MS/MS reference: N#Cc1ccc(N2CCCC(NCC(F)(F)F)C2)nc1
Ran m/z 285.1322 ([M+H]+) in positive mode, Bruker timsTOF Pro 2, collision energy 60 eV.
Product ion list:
strong (>30%): 132.056 [C7H6N3+] 103.030 [C6H3N2+]
medium (5-30%): 158.072 [C9H8N3+] 157.064 [C9H7N3+] 156.057 [C9H6N3+] 144.056 [C8H6N3+] 143.049 [C8H5N3+] 141.046 [C9H5N2+] 131.061 [C8H7N2+] 130.041 [C7H4N3+] 105.046 [C6H5N2+] 76.018 [C5H2N+]
Ion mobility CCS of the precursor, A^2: 159.8
